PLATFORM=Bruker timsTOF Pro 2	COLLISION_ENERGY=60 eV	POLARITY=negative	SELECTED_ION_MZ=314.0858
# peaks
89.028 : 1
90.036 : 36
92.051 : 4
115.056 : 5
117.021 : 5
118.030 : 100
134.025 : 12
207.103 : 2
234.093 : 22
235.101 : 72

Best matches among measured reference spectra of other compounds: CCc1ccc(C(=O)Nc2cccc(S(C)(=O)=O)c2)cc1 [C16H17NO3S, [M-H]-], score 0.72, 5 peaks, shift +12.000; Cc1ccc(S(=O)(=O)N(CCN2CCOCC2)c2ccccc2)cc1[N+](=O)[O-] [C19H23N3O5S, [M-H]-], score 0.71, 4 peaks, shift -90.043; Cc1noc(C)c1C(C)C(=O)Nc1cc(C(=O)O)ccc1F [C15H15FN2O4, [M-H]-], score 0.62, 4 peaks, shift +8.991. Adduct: [M-H]-. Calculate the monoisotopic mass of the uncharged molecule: 315.0929. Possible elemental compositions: C17H17NO3S (+0.5 ppm), C16H20Cl2FN (-8.3 ppm), C9H14ClN9O2 (-9.0 ppm), C13H13N7OS (+9.0 ppm); 49 CHNOPSFCl formulas within 10 ppm. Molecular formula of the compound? C17H17NO3S. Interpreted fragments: 235.101 C16H13NO-; 234.093 C16H12NO-; 118.030 C7H4NO-; 117.021 C7H3NO-; 115.056 C9H7-; 92.051 C6H6N-; 90.036 C6H4N-. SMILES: CS(=O)(=O)c1ccc(NC(=O)c2ccc3c(c2)CCC3)cc1.
